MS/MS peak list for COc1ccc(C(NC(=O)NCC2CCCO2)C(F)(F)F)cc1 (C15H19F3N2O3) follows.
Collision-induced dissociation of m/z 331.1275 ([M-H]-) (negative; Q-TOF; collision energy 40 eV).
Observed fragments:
- Strong, > 30 %: 68.995	68.998	102.036	149.029
- Medium, 5–30 %: 130.031	149.026	164.050	191.027
